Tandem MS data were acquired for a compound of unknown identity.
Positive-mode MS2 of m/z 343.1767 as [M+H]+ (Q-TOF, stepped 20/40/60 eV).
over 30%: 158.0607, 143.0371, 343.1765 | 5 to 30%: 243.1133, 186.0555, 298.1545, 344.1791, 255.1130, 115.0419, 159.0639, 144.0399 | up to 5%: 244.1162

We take [M+H]+, so the intact neutral weighs 343.1767 - 1.0073 = 342.1694 Da.
Q: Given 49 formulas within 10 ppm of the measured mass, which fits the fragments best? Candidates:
C9H24FN8O3P +0.4 ppm, 94%
C18H22N4O3 +0.7 ppm, 94%
C11H22N10OS -1.3 ppm, 87%
C12H23N8O2P +3.7 ppm, 82%
C11H19FN10O2 +5.2 ppm, 82%
Candidate C18H22N4O3 preferred (+0.7 ppm, RDBE 10); candidates such as C9H24FN8O3P achieve the same coverage only with more heteroatom kinds.
Candidate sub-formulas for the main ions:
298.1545 C17H20N3O2+, loss of formamide (or NH3 + CO) (CH3NO)
255.1130 C15H15N2O2+, loss of C3H8N2O
243.1133 C14H15N2O2+, loss of C4H8N2O
186.0555 C11H8NO2+, loss of C7H15N3O
158.0607 C10H8NO+, loss of C8H15N3O2
For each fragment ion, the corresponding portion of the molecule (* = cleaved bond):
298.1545 *CN1CCCN(C(=O)c2cc3ccccc3c(OC)n2)CC1
186.0555 *C(=O)c1cc2ccccc2c(OC)n1
158.0607 *c1cc2ccccc2c(OC)n1
Hence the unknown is C(N)(=O)CN1CCCN(C(=O)c2cc3ccccc3c(OC)n2)CC1, corresponding to C18H22N4O3.
